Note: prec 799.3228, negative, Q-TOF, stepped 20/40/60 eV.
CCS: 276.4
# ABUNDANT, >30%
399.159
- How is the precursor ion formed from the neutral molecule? [2M-H]-
- Neutral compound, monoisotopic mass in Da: 400.1648
- What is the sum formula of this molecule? C22H20N6O2
